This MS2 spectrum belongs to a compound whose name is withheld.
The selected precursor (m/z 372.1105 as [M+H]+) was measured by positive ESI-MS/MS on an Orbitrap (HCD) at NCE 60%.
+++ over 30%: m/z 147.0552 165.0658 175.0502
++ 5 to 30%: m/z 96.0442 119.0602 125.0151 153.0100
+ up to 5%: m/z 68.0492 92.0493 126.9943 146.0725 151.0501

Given [M+H]+, one obtains M = 372.1105 - 1.0073 = 371.1032 Da.
57 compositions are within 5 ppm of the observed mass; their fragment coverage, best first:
C17H14FN5O4 +0.7 ppm, 100%
C18H18N3O4P -0.7 ppm, 100%
C14H19Cl2N7O +1.1 ppm, 100%
C19H18ClN3O3 -1.2 ppm, 100%
C14H15F2N5O5 -2.4 ppm, 100%
Coverage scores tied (C19H18ClN3O3, C17H14FN5O4); formula set to C19H18ClN3O3 (-1.2 ppm, RDBE 12).
With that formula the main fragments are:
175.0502 C9H7N2O2+, loss of C10H12ClNO
153.0100 C8H6ClO+, loss of C11H13N3O2
147.0552 C8H7N2O+, loss of C11H12ClNO2
125.0151 C7H6Cl+, loss of C12H13N3O3; chlorobenzyl
119.0602 C7H7N2+, loss of C12H12ClNO3
96.0442 C5H6NO+, loss of C14H13ClN2O2
68.0492 C4H6N+, loss of C15H13ClN2O3
The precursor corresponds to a C19H18ClN3O3 species with structure Cn1c(=O)[nH]c2cc(C(=O)N3CCC(Oc4ccccc4Cl)C3)ccc21.
